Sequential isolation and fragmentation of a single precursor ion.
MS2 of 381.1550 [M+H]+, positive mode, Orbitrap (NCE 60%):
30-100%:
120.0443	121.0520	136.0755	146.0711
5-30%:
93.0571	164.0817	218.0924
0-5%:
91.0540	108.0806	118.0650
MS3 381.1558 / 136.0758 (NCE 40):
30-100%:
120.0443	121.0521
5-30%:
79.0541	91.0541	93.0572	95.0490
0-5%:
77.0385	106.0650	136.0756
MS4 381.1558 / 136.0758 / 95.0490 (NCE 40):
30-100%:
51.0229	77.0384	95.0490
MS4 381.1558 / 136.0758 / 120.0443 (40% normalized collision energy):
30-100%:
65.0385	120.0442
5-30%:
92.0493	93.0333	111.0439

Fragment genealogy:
C20H21N4O4+, minus C12H11N3O3 gives C8H10NO+, minus C2H3N gives C6H7O+
C20H21N4O4+, minus C12H11N3O3 gives C8H10NO+, minus CH4 gives C7H6NO+
Assigned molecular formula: C20H20N4O4
Identified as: 1-(2-methoxyphenyl)-4-{2-oxo-1H,2H,3H,4H,5H-pyrido[3,4-b][1,4]diazepine-5-carbonyl}pyrrolidin-2-one
Molecular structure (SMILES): COc1ccccc1N1CC(C(=O)N2CCC(=O)Nc3ccncc32)CC1=O
